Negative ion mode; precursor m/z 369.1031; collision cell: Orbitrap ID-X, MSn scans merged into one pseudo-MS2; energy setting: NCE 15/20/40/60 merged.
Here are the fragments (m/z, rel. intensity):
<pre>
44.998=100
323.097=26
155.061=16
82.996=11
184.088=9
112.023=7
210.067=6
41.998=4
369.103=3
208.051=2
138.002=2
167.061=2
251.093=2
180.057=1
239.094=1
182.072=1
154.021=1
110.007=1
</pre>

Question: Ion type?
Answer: [M+HCOO]-
Question: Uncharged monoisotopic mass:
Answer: 324.1045
Question: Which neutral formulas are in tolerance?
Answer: C17H16N4OS (+1.3 ppm), C9H17F5N4OS (+1.8 ppm), C12H20O10 (-2.3 ppm); 30 CHNOPSFCl formulas within 5 ppm
Question: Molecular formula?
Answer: C17H16N4OS
Question: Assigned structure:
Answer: O=C(NCc1cccs1)NCc1cccnc1-c1cccnc1
